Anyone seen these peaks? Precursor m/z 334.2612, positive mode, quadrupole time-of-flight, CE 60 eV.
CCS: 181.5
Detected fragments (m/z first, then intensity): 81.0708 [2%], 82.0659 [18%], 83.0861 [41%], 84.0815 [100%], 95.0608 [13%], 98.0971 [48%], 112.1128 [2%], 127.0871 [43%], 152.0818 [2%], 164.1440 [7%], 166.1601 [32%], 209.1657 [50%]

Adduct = [M+H]+
Neutral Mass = 333.2529
Precursor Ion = C18H32N5O+
Fragments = 209.1657 C12H21N2O+; 98.0971 C6H12N+; 84.0815 C5H10N+
Formula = C18H31N5O
Rdbe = 6
Groups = tertiary amine, urea, piperidine, pyrazole
Smiles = C1(CN2CCC(NC(=O)N(C)CCn3cccn3)CC2)CCCC1
